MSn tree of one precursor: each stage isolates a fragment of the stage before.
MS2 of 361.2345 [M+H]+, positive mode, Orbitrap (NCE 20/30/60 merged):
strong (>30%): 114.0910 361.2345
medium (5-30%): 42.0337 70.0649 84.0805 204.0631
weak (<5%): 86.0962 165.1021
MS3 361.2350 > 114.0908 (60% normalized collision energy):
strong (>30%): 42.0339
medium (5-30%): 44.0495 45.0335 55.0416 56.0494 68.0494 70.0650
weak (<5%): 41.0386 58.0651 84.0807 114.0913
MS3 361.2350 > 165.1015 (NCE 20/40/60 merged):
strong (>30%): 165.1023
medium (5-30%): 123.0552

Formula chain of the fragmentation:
C18H29N6O2+ -(C12H17N5O)-> C6H12NO+
C18H29N6O2+ -(C9H16N4O)-> C9H13N2O+
FORMULA: C18H28N6O2
SMILES: Cn1cc(C(=O)Nc2cnn(CCN3CCOCC3)c2)c(C(C)(C)C)n1
